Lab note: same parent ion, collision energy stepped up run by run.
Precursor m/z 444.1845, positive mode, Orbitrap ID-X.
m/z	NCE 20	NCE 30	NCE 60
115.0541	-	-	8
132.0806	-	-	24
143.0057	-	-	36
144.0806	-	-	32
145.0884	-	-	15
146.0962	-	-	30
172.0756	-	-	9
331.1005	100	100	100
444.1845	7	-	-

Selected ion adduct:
[M+H]+
Annotate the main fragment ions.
331.1005 C18H17ClFN2O+; 146.0962 C10H12N+; 145.0884 C10H11N+; 144.0806 C10H10N+; 143.0057 C7H5ClF+; 132.0806 C9H10N+
Composition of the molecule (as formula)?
C24H27ClFN3O2
Q: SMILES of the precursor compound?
O=C(CN1CCc2ccccc2C1C(=O)N1CCCCC1)NCc1ccc(F)cc1Cl
Library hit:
N-[(2-CHLORO-4-FLUOROPHENYL)METHYL]-2-[1-(PIPERIDINE-1-CARBONYL)-1,2,3,4-TETRAHYDROISOQUINOLIN-2-YL]ACETAMIDE
